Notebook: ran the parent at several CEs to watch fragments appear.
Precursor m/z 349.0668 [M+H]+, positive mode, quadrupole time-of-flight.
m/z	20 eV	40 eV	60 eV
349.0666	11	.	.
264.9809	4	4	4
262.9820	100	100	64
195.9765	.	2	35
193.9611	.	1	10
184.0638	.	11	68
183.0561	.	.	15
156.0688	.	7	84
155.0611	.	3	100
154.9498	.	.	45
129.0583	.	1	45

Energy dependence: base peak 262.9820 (C11H8BrN2O+) at low CE -> 155.0611 (C10H7N2+) at high CE.
1. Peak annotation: 262.9820 C11H8BrN2O+; 184.0638 C11H8N2O+; 183.0561 C11H7N2O+; 156.0688 C10H8N2+; 155.0611 C10H7N2+; 154.9498 C6H4Br+
2. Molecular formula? C15H17BrN4O
3. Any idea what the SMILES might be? Cc1c(C(=O)N2CCNCC2)cnn1-c1cccc(Br)c1
